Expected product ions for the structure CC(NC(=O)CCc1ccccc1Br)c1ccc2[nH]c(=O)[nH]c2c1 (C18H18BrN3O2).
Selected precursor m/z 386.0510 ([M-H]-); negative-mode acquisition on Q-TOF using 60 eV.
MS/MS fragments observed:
78.920   69 = Br-
116.051   3 = C8H6N-
131.061   2 = C8H7N2-
132.043   2
158.049   11 = C9H6N2O-
159.056   100 = C9H7N2O-
CCS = 181.5
